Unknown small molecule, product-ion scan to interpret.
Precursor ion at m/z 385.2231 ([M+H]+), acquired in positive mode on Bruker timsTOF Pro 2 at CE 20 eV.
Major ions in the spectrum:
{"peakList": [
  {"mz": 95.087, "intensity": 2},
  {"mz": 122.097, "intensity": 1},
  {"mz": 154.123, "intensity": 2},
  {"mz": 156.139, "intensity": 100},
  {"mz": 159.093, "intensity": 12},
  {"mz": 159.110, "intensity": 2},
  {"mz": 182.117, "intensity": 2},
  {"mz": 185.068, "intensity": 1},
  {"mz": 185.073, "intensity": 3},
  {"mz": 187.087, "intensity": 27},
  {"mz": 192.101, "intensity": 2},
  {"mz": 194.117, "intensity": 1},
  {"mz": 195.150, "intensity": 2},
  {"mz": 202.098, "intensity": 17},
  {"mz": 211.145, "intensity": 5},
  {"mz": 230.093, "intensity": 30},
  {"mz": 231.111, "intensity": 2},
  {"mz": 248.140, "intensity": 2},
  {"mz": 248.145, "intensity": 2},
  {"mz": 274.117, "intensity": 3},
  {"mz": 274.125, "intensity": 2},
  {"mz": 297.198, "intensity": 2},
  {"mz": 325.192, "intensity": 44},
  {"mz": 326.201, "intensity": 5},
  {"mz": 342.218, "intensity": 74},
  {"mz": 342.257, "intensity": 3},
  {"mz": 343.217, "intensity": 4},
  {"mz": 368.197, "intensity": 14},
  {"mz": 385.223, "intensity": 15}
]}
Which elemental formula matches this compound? C21H28N4O3. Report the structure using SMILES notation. NC(=O)NC(Cc1c[nH]c2ccccc12)C(=O)N1CCOC2(CCCCC2)C1. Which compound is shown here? [3-(1H-indol-3-yl)-1-{1-oxa-4-azaspiro[5.5]undecan-4-yl}-1-oxopropan-2-yl]urea.
